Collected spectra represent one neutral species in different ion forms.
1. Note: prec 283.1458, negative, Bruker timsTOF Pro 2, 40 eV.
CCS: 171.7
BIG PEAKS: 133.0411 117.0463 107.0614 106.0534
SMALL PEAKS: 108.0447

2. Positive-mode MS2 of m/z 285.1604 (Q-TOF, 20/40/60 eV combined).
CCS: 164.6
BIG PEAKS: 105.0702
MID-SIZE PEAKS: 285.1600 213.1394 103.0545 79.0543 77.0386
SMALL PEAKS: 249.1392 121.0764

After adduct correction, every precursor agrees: 284.1531 from 283.1458 as [M-H]-, 284.1531 from 285.1604 as [M+H]+.
1. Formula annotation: C17H20N2O2
2. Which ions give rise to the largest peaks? from the [M-H]- precursor, 133.0411 C7H5N2O-; 117.0463 C7H5N2-; 107.0614 C6H7N2-; 106.0534 C6H6N2-
3. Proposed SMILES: Cc1ccccc1CNc1ccccc1NC(=O)C(C)O
